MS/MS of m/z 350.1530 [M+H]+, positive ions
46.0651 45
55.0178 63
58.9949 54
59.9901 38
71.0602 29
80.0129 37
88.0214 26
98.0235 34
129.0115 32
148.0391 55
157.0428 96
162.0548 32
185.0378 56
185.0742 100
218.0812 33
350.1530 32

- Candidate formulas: C15H25FNO5P (+0.8 ppm), C17H23N3O3S (-0.8 ppm), C12H23F4N3O2S (+2.9 ppm); 32 CHNOPSFCl formulas within 5 ppm
- Elemental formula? C17H23N3O3S
- Precursor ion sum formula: C17H24N3O3S+
- Moieties: amide, lactam, thioether, benzene ring
- Putative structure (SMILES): CCN=C1SC(C(=O)Nc2cccc(OCC)c2)CC(=O)N1CC
- Which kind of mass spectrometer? Orbitrap ID-X, MSn scans merged into one pseudo-MS2
- CE: merged NCE 20/30/40/60
